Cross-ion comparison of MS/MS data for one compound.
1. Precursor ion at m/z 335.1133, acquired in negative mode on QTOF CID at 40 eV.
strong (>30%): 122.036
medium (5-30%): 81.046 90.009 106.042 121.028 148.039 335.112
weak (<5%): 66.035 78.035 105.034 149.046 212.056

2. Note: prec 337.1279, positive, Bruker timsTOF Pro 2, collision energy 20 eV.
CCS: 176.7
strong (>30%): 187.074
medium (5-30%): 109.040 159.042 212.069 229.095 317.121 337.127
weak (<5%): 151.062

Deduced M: 336.1206 from 335.1133 as [M-H]-; 336.1206 from 337.1279 as [M+H]+.
{"formula": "C16H15F3N4O", "fragments": "from the [M-H]- precursor, 212.056 C10H7F3N2-; 149.046 C6H5N4O-; 81.046 C4H5N2-; 66.035 C4H4N-", "name": "5-(5-methyl-1H-pyrazol-3-yl)-3-{2-[3-(trifluoromethyl)phenyl]propan-2-yl}-1,2,4-oxadiazole", "smiles": "c1cc(C(F)(F)F)cc(C(C)(C)c2noc(-c3cc(C)[nH]n3)n2)c1"}
